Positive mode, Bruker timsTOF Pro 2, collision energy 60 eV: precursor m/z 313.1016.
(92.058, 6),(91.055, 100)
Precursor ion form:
[M+H]+
Which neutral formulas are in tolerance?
C14H14F6O (-1.8 ppm), C8H17ClN6O5 (-1.8 ppm), C15H10F2N6 (+2.6 ppm), C17H16N2O2S (+3.4 ppm); 58 CHNOPSFCl formulas within 10 ppm
Formula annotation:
C17H16N2O2S
Interpreted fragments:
91.055 C7H7+
Count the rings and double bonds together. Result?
11
SMILES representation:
c1ccc(CSc2nnc(Cc3cccc(OC)c3)o2)cc1
